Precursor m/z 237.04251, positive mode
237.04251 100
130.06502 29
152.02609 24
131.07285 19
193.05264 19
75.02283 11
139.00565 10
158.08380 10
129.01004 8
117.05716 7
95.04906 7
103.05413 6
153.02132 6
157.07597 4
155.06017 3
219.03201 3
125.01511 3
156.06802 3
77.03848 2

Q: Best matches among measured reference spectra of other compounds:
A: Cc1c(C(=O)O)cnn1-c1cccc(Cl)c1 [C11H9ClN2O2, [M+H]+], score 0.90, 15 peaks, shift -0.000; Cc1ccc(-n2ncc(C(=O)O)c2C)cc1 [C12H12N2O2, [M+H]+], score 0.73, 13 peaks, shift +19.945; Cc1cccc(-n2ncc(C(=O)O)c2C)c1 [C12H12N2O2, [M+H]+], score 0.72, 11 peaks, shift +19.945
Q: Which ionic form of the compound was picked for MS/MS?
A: [M+H]+
Q: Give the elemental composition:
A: C11H9ClN2O2
Q: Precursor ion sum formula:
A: C11H10ClN2O2+
Q: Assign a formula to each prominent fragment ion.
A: 193.05264 C10H10ClN2+; 158.08380 C10H10N2+; 75.02283 C6H3+
Q: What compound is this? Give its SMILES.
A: Cc1c(C(=O)O)cnn1-c1ccc(Cl)cc1
Q: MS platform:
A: Orbitrap ID-X, MSn scans merged into one pseudo-MS2
Q: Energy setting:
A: NCE 20/40/45/60 merged
